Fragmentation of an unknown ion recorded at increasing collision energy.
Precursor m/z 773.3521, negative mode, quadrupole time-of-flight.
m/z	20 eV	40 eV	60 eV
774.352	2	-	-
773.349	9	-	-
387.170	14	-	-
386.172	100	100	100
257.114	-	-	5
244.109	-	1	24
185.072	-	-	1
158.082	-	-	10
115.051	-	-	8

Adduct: [2M-H]-
Fragments: 386.172 C20H24N3O5-; 244.109 C13H14N3O2-
Formula: C20H25N3O5
Smiles: CC(=O)NC(Cc1c[nH]c2ccccc12)C(=O)NCC1(C(=O)O)CCOCC1
